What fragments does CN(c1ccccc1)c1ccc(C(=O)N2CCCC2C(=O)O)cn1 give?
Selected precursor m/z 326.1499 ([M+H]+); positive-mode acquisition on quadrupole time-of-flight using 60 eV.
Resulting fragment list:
intermediate [5 to 30%]:
77.039 / 78.036 / 107.073 / 115.055 / 142.065 / 168.071 / 183.092 / 213.067 / 213.103
dominant [over 30%]:
106.066 / 169.077 / 197.071
CCS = 182.3
